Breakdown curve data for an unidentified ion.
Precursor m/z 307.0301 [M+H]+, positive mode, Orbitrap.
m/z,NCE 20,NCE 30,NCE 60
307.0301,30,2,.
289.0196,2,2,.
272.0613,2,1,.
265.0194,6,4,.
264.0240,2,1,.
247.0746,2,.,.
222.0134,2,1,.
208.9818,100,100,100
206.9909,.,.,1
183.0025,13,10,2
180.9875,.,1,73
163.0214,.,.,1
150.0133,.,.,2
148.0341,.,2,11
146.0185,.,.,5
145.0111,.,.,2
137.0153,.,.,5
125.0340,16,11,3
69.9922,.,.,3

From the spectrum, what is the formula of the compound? C14H11ClN2O2S. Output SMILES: Cc1ccc2c(Cl)c(C(=O)Nc3cc(C)on3)sc2c1.
